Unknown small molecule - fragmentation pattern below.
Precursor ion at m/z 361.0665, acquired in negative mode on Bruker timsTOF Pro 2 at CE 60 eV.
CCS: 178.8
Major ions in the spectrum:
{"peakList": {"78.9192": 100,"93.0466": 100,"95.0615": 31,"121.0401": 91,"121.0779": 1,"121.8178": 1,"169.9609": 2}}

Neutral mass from [M-H]-: 361.0665 + 1.0073 = 362.0738 Da.
Elemental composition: C16H19BrN4O, -1.2 ppm, RDBE 9.
Explaining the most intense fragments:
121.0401 C6H5N2O-, loss of C10H13BrN2
95.0615 C5H7N2-, loss of C11H11BrN2O
93.0466 C5H5N2-, loss of C11H13BrN2O
78.9192 Br-, loss of C16H18N4O; bromide
Substructures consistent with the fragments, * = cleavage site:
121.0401 *C(=O)Cc1cc(C)[nH]n1
95.0615 *Cc1cc(C)[nH]n1
93.0466 *Cc1cc(C)[nH]n1
Verdict: 1-[4-(3-bromophenyl)piperazin-1-yl]-2-(5-methyl-1H-pyrazol-3-yl)ethan-1-one, formula C16H19BrN4O, SMILES c1(CC(=O)N2CCN(c3cccc(Br)c3)CC2)cc(C)[nH]n1.
